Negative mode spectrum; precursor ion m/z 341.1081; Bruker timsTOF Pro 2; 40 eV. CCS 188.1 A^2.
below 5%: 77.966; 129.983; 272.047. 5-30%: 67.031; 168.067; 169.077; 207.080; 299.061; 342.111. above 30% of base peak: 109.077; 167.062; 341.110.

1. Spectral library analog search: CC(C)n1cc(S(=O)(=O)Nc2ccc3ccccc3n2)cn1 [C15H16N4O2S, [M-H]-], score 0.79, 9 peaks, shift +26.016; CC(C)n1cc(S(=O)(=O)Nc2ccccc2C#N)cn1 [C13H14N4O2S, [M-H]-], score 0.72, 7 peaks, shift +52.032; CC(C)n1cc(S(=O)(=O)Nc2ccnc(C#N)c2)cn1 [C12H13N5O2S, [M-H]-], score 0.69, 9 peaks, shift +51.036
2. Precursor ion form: [M-H]-
3. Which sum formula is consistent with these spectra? C17H18N4O2S
4. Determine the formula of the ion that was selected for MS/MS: C17H17N4O2S-
5. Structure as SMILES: c1cccc(-c2ccc(NS(=O)(=O)c3cnn(C(C)C)c3)nc2)c1
